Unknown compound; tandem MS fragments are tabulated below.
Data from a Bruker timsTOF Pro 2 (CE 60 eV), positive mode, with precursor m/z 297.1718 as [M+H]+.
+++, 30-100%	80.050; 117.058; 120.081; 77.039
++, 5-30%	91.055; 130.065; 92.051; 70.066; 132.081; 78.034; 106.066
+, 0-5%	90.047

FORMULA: C17H20N4O
SMILES: C#CCCC1(CCC(=O)N2CCCC2c2ccccn2)N=N1
